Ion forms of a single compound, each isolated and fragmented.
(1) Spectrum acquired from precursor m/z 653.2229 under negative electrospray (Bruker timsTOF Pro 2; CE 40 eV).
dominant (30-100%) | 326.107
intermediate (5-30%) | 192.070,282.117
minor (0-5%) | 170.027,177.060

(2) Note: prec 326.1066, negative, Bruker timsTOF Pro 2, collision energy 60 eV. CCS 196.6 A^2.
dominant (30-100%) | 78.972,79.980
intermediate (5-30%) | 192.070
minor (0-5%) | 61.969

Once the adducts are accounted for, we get 327.1151 from 653.2229 as [2M-H]-, 327.1139 from 326.1066 as [M-H]-.
- Deduce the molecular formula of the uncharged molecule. C15H21NO5S
- Key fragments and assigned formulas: from the [2M-H]- precursor, 326.107 C15H20NO5S-, 282.117 C14H20NO3S-, 192.070 C7H14NO3S-
- Structure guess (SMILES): O=C(O)c1ccc(CNS(=O)(=O)CCC2CCOCC2)cc1
